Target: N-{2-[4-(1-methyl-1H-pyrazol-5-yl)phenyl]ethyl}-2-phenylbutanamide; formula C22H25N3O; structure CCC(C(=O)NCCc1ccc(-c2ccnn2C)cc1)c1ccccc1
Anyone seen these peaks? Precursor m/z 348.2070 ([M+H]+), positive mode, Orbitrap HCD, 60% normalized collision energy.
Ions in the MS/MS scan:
strong (>30%): 185.107 [C12H13N2+] 91.054 [C7H7+]
medium (5-30%): 172.099 [C11H12N2+] 144.080 [C10H10N+] 158.096 [C11H12N+] 157.076 [C10H9N2+] 143.073 [C10H9N+] 117.069 [C9H9+] 200.118 [C12H14N3+] 170.084 [C11H10N2+]
weak (<5%): 130.065 [C9H8N+] 171.091 [C11H11N2+] 119.085 [C9H11+] 42.034 [C2H4N+] 155.060 [C10H7N2+]
